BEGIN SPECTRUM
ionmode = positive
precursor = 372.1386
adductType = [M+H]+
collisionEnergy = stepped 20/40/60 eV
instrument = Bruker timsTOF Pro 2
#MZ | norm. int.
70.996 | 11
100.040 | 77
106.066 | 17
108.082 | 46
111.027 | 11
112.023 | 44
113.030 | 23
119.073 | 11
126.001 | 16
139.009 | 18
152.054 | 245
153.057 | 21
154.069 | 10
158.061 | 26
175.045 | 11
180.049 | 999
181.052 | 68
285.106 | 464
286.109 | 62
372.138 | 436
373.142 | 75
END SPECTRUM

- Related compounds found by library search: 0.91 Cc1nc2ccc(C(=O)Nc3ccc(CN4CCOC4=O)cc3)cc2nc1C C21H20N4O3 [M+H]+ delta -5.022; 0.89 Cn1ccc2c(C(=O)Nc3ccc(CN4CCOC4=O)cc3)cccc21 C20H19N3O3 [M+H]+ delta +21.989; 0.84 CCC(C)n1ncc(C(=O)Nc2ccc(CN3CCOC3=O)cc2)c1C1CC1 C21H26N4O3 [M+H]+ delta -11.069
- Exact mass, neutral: 371.1304
- Possible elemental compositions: C19H21N3O3S (+2.6 ppm), C20H14FN7 (+5.0 ppm), C19H24ClF2NS (+7.3 ppm); 93 CHNOPSFCl formulas within 10 ppm
- Elemental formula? C19H21N3O3S
- What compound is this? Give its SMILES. C1CN(Cc2ccc(NC(=O)c3sc(CC4CC4)nc3C)cc2)C(=O)O1
